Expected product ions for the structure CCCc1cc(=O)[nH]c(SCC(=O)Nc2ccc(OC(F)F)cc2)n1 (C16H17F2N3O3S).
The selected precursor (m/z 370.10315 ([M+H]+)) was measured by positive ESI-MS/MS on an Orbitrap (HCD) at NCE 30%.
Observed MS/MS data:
ProductMz:
124.07555 183.05865 211.05360
INTENSITY:
11 39 100
